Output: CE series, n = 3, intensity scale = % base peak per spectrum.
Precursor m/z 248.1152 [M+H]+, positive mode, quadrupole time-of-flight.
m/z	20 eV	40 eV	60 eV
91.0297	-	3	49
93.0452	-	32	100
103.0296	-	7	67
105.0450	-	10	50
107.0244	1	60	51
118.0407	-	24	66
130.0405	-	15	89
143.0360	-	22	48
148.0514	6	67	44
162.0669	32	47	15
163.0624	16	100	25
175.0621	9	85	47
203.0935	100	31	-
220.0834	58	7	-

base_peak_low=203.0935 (C10H11N4O+); base_peak_high=93.0452 (C5H5N2+)
1. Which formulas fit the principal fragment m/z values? 220.0834 C9H10N5O2+, 203.0935 C10H11N4O+, 175.0621 C8H7N4O+, 163.0624 C7H7N4O+, 148.0514 C7H6N3O+, 143.0360 C7H3N4+, 118.0407 C6H4N3+, 93.0452 C5H5N2+
2. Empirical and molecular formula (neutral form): C11H13N5O2
3. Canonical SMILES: Cc1noc2ncnc(N(CC(N)=O)C3CC3)c12
